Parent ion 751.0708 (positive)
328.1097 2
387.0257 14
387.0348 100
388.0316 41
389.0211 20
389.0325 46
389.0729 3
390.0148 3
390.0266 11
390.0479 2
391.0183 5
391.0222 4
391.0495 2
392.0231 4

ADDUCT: [2M+Na]+
FORMULA: C14H18Cl2N2O3S
RDBE: 6
INSTRUMENT: Bruker timsTOF Pro 2
COLLISION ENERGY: 60 eV
CCS: 257.1
